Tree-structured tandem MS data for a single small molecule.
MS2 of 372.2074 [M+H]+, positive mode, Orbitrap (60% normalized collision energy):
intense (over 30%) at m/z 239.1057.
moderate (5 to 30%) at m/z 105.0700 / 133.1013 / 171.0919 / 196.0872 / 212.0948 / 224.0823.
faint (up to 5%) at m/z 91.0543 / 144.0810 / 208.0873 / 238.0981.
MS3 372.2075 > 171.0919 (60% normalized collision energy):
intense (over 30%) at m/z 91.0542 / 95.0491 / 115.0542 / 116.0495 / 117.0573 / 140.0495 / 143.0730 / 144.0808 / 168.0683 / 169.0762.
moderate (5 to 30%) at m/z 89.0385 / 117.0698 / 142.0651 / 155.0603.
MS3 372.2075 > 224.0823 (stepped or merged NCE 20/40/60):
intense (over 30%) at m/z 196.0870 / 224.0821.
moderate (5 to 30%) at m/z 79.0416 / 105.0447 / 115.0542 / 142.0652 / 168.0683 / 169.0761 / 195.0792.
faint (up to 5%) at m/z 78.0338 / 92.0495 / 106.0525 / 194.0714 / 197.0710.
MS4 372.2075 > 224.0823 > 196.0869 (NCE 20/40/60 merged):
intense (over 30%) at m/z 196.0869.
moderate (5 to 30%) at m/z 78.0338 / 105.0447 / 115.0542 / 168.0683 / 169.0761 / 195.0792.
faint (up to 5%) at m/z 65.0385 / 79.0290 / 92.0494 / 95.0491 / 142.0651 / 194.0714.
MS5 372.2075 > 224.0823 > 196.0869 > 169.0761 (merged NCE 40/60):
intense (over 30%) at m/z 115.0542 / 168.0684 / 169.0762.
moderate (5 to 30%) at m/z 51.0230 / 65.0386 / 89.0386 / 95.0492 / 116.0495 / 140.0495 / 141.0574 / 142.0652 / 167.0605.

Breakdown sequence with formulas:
C24H26N3O+ -(C11H16)-> C13H10N3O+ -(CO)-> C12H10N3+ -(CHN)-> C11H9N2+
Neutral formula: C24H25N3O
Likely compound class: Phenylbenzimidazoles
Annotated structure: N(Cc1ccc(C(C)C)cc1)c1ccc2c(c1)ncn2-c1ccc(OC)cc1
